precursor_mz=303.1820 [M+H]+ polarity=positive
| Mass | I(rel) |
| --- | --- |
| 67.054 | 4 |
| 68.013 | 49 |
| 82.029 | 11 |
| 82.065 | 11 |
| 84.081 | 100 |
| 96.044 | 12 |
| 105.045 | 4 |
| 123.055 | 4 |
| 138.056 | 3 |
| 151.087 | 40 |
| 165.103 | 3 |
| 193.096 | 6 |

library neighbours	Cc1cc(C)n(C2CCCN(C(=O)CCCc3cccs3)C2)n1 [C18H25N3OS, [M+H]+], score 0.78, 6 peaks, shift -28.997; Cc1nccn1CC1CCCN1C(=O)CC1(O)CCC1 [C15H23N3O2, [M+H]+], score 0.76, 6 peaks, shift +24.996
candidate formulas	C8H24ClFN8O (+0.5 ppm), C16H22N4O2 (+1.5 ppm), C11H25F3N4S (-1.6 ppm), C16H30OS2 (+3.0 ppm); 16 CHNOPSFCl formulas within 10 ppm
formula	C16H22N4O2
fragments	151.087 C8H11N2O+; 96.044 C5H6NO+; 84.081 C5H10N+; 82.029 C4H4NO+; 68.013 C3H2NO+
rdbe	8
smiles	CCc1noc(C)c1C(=O)N1CCCC1Cn1cc(C)cn1
instrument	Bruker timsTOF Pro 2
collision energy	60 eV
ccs	173.4
